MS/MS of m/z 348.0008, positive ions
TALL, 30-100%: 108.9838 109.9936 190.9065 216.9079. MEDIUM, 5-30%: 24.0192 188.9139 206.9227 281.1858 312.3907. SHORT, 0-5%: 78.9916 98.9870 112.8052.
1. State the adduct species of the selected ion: [M+H]+
2. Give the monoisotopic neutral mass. 346.9924
3. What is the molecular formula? C13H15BrClNO3
4. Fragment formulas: 216.9079 C7H3BrClO+; 188.9139 C6H3BrCl+; 109.9936 C6H3Cl+; 108.9838 C6H2Cl+
5. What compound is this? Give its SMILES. CC1OCCC1(O)CNC(=O)c1ccc(Br)cc1Cl
6. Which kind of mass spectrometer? Bruker timsTOF Pro 2
7. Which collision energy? 60 eV
8. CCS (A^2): 244.7
